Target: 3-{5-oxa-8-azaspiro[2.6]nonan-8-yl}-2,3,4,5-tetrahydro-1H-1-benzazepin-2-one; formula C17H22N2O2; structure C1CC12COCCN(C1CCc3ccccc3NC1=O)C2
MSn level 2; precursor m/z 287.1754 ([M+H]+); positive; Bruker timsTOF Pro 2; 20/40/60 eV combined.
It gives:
{"mz": [287.176, 203.118, 185.108, 157.077, 156.102, 144.081, 142.065, 132.081, 130.065, 128.107, 117.058, 115.055, 106.065, 105.070, 72.045],
 "int": [0.84, 0.26, 0.06, 0.03, 0.04, 0.07, 0.03, 1.00, 0.09, 0.04, 0.22, 0.09, 0.19, 0.04, 0.10]}
CCS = 166.7
